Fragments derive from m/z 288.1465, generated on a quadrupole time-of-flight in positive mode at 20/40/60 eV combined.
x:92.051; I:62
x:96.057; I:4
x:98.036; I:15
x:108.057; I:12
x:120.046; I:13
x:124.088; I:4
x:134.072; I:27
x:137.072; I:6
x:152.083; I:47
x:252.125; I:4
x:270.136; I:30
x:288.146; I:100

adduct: [M+H]+
neutral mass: 287.1382
candidate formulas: C13H22ClN3O2 (-2.9 ppm), C14H17N5O2 (+3.5 ppm), C10H22FNO7 (+4.2 ppm), C14H25NOS2 (+5.1 ppm), C13H21NO6 (+8.1 ppm); 19 CHNOPSFCl formulas within 10 ppm
formula: C14H17N5O2
smiles: Cc1cccnc1C(=O)NCC1CCC(c2ncn[nH]2)O1
